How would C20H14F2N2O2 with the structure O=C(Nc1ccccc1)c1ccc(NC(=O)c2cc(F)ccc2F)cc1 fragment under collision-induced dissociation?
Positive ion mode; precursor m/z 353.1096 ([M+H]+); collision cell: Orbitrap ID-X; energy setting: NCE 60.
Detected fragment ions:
65.0387 = 51
92.0498 = 21
111.0445 = 83
121.0289 = 846
140.0313 = 48
141.0153 = 1000
260.0533 = 21
